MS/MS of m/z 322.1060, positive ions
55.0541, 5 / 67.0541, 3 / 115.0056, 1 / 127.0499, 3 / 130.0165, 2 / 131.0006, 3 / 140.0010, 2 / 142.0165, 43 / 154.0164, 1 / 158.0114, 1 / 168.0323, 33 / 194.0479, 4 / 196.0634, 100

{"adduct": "[M+H]+", "candidate_formulas": "C11H20Cl2F3N3 (+0.3 ppm), C13H16N5O3P (-1.1 ppm), C9H21F2N3O3S2 (-1.6 ppm), C14H16ClN5O2 (-1.6 ppm), C15H11N7O2 (+4.1 ppm); 35 CHNOPSFCl formulas within 5 ppm", "formula": "C14H16ClN5O2", "fragments": "196.0634 C9H11ClN3+, 194.0479 C9H9ClN3+, 168.0323 C7H7ClN3+, 142.0165 C5H5ClN3+, 55.0541 C4H7+", "rdbe": "9", "smiles": "Clc1cnc(N2CCC(Oc3ncc(OC)cn3)CC2)nc1", "name": "5-chloro-2-{4-[(5-methoxypyrimidin-2-yl)oxy]piperidin-1-yl}pyrimidine", "instrument": "Orbitrap ID-X", "collision_energy": "stepped or merged NCE 15/20/60"}
